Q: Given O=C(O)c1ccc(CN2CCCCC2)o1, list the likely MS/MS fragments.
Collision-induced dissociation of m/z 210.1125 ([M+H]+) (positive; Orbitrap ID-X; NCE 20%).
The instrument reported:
81.0331 150
84.0804 89
125.0230 999
210.1125 648
